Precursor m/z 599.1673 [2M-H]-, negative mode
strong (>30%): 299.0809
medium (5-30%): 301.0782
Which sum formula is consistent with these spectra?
C13H17ClN2O4
Total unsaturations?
6
MS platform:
Bruker timsTOF Pro 2
Energy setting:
20 eV
CCS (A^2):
220.5
